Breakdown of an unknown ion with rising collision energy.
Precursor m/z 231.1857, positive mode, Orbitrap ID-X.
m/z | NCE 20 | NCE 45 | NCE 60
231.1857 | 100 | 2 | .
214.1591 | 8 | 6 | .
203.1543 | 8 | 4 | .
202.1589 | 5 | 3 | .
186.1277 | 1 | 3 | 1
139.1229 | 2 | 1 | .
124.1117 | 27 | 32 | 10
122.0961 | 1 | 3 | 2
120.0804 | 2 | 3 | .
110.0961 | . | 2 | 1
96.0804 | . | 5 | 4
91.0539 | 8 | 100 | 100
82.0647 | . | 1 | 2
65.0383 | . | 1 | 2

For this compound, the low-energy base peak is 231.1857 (C15H23N2+) and the high-energy base peak is 91.0539 (C7H7+).
What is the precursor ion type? [M+H]+
What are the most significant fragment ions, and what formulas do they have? 124.1117 C8H14N+; 91.0539 C7H7+
Neutral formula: C15H22N2
Chemotaxonomic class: Piperidines / Benzylpiperidines
Deduced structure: c1ccc(CN2CCCCC23CCNC3)cc1
